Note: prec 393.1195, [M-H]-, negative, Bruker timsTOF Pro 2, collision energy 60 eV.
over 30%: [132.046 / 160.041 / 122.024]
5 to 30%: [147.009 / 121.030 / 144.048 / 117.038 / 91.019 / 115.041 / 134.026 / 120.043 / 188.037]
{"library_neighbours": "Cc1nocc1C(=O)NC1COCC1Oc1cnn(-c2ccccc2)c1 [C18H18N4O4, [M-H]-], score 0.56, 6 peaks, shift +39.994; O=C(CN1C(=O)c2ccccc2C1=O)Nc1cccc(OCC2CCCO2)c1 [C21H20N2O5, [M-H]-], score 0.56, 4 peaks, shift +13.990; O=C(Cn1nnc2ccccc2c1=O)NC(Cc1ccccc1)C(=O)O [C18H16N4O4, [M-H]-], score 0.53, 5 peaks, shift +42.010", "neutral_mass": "394.1277", "formula": "C20H18N4O5", "groups": "carboxylic acid, amide, benzene ring", "smiles": "Cc1c(C(=O)NC(C(=O)O)c2ccccc2)nnn1-c1ccc2c(c1)OCCO2"}
